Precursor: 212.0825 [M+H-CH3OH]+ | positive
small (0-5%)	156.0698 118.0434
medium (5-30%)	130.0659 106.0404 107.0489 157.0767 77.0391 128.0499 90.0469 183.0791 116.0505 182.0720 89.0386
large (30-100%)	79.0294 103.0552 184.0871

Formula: C13H13N3O2
Neutral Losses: CO (carbon monoxide) to 184.0871
Diagnostic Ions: 77.0391 = phenyl
Rdbe: 9
Smiles: COC(C(=O)Nc1cnccn1)c1ccccc1
Name: (2R)-2-methoxy-2-phenyl-N-(pyrazin-2-yl)acetamide
Instrument: Bruker timsTOF Pro 2
Collision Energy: 40 eV
Ccs: 144.1
